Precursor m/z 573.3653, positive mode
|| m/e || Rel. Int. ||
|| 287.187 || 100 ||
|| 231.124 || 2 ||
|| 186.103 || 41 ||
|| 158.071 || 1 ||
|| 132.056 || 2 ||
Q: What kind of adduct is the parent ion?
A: [2M+H]+
Q: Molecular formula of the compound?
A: C16H22N4O
Q: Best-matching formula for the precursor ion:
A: C32H45N8O2+
Q: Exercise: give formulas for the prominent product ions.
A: 287.187 C16H23N4O+; 186.103 C11H12N3+
Q: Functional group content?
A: tertiary amine; nitrile; pyridine; piperidine; morpholine
Q: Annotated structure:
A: CC1CN(C2CCN(c3ccc(C#N)nc3)CC2)CCO1
Q: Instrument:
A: Bruker timsTOF Pro 2
Q: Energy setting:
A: stepped 20/40/60 eV
Q: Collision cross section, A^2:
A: 229.9
